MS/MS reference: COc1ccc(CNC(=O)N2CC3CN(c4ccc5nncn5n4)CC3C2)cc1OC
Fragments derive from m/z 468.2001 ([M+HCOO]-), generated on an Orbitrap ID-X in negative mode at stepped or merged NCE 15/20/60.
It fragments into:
peak(44.998, 100)
peak(119.036, 6)
peak(422.195, 8)
peak(468.201, 5)
